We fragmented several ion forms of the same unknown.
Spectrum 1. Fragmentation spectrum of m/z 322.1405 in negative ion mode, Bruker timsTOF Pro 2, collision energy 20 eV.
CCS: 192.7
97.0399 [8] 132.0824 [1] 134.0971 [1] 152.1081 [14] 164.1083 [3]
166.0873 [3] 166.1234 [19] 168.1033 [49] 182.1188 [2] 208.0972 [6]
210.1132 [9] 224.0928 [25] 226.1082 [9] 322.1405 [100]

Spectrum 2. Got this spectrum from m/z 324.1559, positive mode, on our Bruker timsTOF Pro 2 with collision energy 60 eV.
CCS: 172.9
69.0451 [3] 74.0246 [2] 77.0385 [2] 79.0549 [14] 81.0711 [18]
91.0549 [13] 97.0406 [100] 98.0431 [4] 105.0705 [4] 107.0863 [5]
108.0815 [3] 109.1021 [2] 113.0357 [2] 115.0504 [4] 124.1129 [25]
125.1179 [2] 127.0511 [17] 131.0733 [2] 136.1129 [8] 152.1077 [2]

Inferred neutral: 323.1478 from 322.1405 as [M-H]-; 323.1486 from 324.1559 as [M+H]+
- Elemental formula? C15H21N3O5
- Main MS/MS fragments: from the [M-H]- precursor, 226.1082 C11H16NO4-; 224.0928 C11H14NO4-; 168.1033 C9H14NO2-; 166.1234 C10H16NO-; 152.1081 C9H14NO-
- SMILES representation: Cc1noc(COCC(=O)N2C(C(=O)O)CC3CCCCC32)n1
- Library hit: 1-{2-[(3-methyl-1,2,4-oxadiazol-5-yl)methoxy]acetyl}-octahydro-1H-indole-2-carboxylic acid
